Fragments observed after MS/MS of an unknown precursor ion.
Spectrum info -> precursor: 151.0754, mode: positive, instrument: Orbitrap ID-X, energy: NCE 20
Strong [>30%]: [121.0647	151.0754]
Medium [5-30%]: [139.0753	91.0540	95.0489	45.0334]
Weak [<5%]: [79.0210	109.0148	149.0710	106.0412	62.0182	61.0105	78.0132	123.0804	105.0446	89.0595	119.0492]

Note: [M+H-H2O]+ assumed; M = 151.0754 + 17.0033 = 168.0787 Da.
Mass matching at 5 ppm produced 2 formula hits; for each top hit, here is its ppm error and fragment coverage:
C9H12O3 +0.3 ppm, 92%
The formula C9H12O3 best accounts for the observed fragments, at +0.3 ppm and RDBE 4.
Sub-formulas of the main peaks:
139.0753 C8H11O2+, loss of C
121.0647 C8H9O+, loss of formaldehyde (CH2O); methoxybenzyl
95.0489 C6H7O+, loss of C3H4O
91.0540 C7H7+, loss of C2H4O2; benzyl/tropylium
What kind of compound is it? Methoxybenzenes
Spectrum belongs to 2,4-Dimethoxybenzyl alcohol (C9H12O3); structure given as COc1ccc(CO)c(OC)c1.
